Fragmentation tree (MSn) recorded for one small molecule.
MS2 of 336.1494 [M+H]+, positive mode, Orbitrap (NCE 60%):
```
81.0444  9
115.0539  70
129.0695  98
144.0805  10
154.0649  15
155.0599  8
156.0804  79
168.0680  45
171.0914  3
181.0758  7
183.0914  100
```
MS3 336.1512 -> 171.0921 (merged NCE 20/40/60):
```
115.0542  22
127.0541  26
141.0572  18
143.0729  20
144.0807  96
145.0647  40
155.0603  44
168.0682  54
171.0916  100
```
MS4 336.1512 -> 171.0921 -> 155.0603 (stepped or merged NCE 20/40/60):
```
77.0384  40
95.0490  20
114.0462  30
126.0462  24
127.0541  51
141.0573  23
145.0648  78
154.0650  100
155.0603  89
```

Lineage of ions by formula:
C20H19FN3O+ -(C9H8FNO)-> C11H11N2+ -(CH4)-> C10H7N2+
Elemental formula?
C20H18FN3O
Exam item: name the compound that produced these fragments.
2-(2-FLUOROPHENYL)-1-{4-PHENYL-1H,4H,5H,6H,7H-IMIDAZO[4,5-C]PYRIDIN-5-YL}ETHAN-1-ONE
Give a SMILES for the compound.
O=C(Cc1ccccc1F)N1CCc2[nH]cnc2C1c1ccccc1
